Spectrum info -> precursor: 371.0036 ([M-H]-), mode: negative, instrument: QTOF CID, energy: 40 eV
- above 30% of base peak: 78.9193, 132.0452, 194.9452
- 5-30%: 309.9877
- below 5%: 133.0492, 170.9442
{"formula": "C17H13BrN2O3", "smiles": "NC(=O)Cc1ccccc1NC(=O)c1cc2cccc(Br)c2o1"}
